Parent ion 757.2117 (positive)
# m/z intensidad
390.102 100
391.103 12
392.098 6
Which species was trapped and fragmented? [2M+Na]+
Assigned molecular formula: C17H22ClN3O2S
Instrument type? Bruker timsTOF Pro 2
CE: 20/40/60 eV combined
Collision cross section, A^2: 266.6
